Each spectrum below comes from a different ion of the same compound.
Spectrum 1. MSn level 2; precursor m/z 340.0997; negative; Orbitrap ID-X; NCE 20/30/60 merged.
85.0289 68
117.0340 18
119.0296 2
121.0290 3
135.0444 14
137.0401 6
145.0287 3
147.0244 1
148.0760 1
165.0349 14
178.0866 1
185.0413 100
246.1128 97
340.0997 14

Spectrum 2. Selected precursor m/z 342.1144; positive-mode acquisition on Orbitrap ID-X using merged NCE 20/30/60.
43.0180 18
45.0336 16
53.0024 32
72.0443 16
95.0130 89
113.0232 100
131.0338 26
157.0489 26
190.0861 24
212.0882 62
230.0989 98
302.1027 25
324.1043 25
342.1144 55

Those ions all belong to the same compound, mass 341.1070 from 340.0997 as [M-H]-, 341.1071 from 342.1144 as [M+H]+.
FORMULA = C16H17F2NO5
FRAGMENTS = from the [M+H]+ precursor, 230.0989 C11H14F2NO2+; 212.0882 C11H12F2NO+; 113.0232 C5H5O3+; 95.0130 C5H3O2+; 53.0024 C3HO+
SMILES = O=C(O)C1(C(=O)N2CCOC(c3cccc(OC(F)F)c3)C2)CC1
